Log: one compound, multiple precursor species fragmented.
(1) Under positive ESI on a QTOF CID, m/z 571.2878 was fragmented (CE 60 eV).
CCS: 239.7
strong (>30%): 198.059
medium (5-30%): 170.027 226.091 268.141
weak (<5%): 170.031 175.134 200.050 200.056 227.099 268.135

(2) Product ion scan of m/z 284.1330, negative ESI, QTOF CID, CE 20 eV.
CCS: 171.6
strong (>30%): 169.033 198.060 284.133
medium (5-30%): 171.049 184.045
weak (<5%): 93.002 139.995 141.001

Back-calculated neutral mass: 285.1403 from 571.2878 as [2M+H]+; 285.1403 from 284.1330 as [M-H]-.
FORMULA	C14H23NO3S
FRAGMENTS	from the [M-H]- precursor, 198.060 C9H12NO2S-; 184.045 C8H10NO2S-; 171.049 C8H11O2S-; 169.033 C8H9O2S-
NAME	1-{[4-(ethanesulfonyl)phenyl]amino}-2,3-dimethylbutan-2-ol
SMILES	CCS(=O)(=O)c1ccc(NCC(C)(O)C(C)C)cc1
